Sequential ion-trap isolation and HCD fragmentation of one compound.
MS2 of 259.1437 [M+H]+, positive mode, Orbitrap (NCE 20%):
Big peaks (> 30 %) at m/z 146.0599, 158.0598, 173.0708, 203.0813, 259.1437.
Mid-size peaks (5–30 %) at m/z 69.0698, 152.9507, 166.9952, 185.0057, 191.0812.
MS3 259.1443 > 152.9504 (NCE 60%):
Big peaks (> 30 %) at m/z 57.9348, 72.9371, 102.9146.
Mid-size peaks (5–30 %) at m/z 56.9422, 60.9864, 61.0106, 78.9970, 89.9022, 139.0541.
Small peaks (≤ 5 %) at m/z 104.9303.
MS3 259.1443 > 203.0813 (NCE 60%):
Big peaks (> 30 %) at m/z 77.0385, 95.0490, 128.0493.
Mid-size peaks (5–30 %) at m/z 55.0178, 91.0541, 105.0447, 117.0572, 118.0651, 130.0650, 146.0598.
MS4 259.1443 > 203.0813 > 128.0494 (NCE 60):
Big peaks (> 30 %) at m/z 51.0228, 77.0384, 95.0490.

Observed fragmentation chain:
C15H19N2O2+ -(C4H8)-> C11H11N2O2+ -(C2H5NO2)-> C9H6N+
Q: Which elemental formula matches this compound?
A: C15H18N2O2
Q: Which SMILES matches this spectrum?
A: C=C(C)CCNC(=O)C1CC(c2ccccc2)=NO1
